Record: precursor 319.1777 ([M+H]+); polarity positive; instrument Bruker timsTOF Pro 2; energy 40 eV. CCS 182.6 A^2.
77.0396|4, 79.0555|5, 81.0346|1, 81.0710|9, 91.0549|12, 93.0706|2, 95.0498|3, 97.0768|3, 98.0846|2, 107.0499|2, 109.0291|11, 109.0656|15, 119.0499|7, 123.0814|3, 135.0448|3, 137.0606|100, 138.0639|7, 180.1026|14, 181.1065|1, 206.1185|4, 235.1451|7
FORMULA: C16H22N4O3
RDBE: 8
SMILES: n1oc(C)nc1CN1CCN(C(=O)c2occc2C(C)C)CC1
